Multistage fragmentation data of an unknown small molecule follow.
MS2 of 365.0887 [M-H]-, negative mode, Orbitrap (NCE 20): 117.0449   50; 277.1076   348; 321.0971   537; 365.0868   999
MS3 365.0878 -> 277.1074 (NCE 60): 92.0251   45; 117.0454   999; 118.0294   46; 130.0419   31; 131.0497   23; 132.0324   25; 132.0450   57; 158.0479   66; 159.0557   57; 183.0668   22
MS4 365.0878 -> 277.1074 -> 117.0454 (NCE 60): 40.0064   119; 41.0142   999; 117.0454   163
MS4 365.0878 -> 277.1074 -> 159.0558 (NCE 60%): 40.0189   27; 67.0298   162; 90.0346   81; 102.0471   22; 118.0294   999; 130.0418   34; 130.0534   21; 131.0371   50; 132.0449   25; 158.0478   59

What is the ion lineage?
C18H13N4O5- -(C2O4)-> C16H13N4O-
Deduce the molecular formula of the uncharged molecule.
C18H14N4O5
Output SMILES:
N(c1cccc(C(=O)O)c1)c1nccc(Nc2ccc(O)c(C(=O)O)c2)n1
